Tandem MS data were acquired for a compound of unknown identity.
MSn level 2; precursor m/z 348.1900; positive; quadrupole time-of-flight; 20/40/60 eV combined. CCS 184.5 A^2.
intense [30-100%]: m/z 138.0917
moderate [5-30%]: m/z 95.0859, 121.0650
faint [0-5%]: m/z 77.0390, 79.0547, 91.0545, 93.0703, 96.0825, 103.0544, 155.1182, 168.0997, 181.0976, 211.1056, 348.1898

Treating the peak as [M+H]+ leaves a neutral of 348.1900 - 1.0073 = 347.1827 Da.
Of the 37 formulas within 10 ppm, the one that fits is C16H24F3N3O2 (+1.9 ppm, RDBE 5).
Peak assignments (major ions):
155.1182 C8H15N2O+, loss of C8H10F3NO
138.0917 C8H12NO+, loss of C8H13F3N2O
121.0650 C8H9O+, loss of C8H16F3N3O
95.0859 C7H11+, loss of C9H14F3N3O2
93.0703 C7H9+, loss of C9H16F3N3O2
These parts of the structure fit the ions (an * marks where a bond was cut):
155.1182 *NC12CCCCC1NC(=O)C2
138.0917 *C12CCCCC1NC(=O)C2
Best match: O=C1CC2(NC(=O)NC(C3CCCC3)C(F)(F)F)CCCCC2N1 [C16H24F3N3O2]
